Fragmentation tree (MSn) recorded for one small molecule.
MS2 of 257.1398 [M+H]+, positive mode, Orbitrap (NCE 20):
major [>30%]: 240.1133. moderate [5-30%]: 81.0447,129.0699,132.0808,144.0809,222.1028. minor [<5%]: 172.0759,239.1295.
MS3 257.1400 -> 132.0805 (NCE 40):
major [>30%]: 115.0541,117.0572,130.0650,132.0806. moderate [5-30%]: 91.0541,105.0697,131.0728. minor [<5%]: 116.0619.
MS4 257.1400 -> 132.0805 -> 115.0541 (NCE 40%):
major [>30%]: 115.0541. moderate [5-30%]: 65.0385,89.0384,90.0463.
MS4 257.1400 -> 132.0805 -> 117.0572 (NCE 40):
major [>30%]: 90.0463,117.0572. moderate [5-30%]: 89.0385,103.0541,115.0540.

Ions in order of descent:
C14H17N4O+ -(C5H7N3O)-> C9H10N+ -(H3N)-> C9H7+
C14H17N4O+ -(C5H7N3O)-> C9H10N+ -(CH3)-> C8H7N+
- Candidate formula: C14H16N4O
- Structure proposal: c12ccccc1C(N)C(NC(=O)Cn1cccn1)C2
